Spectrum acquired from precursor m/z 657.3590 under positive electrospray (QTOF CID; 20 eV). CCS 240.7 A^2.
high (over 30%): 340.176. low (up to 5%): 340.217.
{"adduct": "[2M+Na]+", "formula": "C16H23N5O2"}
